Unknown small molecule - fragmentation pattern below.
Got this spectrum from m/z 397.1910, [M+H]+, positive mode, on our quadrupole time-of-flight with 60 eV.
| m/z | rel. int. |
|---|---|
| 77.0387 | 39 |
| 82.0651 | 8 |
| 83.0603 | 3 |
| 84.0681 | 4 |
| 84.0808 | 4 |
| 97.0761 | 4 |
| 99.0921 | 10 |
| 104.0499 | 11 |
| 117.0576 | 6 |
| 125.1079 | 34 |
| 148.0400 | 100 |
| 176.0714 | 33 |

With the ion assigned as [M+H]+, the free molecule has mass 397.1910 - 1.0073 = 396.1837.
Accurate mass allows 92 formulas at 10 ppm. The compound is C18H28N4O4S (+1.5 ppm, 7 rings plus double bonds).
Main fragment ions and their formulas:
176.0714 C10H10NO2+, loss of C8H19N3O2S
148.0400 C8H6NO2+, loss of C10H23N3O2S
125.1079 C7H13N2+, loss of C11H16N2O4S
104.0499 C7H6N+, loss of C11H23N3O4S
99.0921 C5H11N2+, loss of C13H18N2O4S
82.0651 C5H8N+, loss of C13H21N3O4S
77.0387 C6H5+, loss of C12H24N4O4S; phenyl
Which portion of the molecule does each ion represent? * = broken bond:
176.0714 *CCCn1c(=O)oc2ccccc21
148.0400 *Cn1c(=O)oc2ccccc21
125.1079 *CCCN1CCN(*)CC1
99.0921 *CN1CCN(*)CC1
We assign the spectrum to N,N-diethyl-4-[3-(2-oxo-2,3-dihydro-1,3-benzoxazol-3-yl)propyl]piperazine-1-sulfonamide, formula C18H28N4O4S, SMILES CCN(CC)S(=O)(=O)N1CCN(CCCn2c(=O)oc3ccccc32)CC1.
